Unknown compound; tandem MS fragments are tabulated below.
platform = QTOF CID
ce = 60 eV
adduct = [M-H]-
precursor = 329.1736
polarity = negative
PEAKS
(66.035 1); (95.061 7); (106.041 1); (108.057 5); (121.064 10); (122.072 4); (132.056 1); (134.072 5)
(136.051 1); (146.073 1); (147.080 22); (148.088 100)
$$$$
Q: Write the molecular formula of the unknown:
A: C16H22N6O2
Q: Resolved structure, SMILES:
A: Cc1nn(C)cc1C(=O)NCC1CCC(c2nc(C3CC3)n[nH]2)O1
